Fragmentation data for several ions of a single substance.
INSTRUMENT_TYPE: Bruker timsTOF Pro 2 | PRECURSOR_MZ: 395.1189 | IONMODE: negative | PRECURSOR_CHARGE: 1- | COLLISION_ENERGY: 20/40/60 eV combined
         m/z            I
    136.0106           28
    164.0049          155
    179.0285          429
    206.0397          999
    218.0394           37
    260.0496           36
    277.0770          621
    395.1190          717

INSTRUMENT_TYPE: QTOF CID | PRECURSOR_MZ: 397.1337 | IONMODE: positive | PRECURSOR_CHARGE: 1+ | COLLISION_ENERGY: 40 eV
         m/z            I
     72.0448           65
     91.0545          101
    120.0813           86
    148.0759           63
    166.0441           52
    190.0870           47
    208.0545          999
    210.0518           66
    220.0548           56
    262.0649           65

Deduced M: 396.1262 from 395.1189 as [M-H]-, 396.1264 from 397.1337 as [M+H]+.
So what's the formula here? C20H20N4O3S
Label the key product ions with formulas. from the [M+H]+ precursor, 208.0545 C9H10N3OS+; 148.0759 C9H10NO+; 120.0813 C8H10N+; 91.0545 C7H7+; 72.0448 C3H6NO+
Candidate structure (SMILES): CC(=O)Nc1ccc2nc(NC(=O)CCNC(=O)Cc3ccccc3)sc2c1
What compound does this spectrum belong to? N-(6-acetamido-1,3-benzothiazol-2-yl)-3-(2-phenylacetamido)propanamide
